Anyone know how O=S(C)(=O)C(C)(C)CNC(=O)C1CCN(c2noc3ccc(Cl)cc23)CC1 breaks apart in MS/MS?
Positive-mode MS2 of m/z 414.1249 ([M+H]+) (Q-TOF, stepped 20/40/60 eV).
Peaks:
Strong: 181.017 [C8H6ClN2O+], 235.064 [C12H12ClN2O+], 263.059 [C13H12ClN2O2+], 414.126 [C18H25ClN3O4S+]. Medium: 82.065 [C5H8N+], 152.998, 154.006 [C7H5ClNO+], 207.033 [C10H8ClN2O+]. Weak: 80.050 [C5H6N+], 195.045, 334.132 [C17H21ClN3O2+].
Ion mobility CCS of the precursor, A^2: 188.9
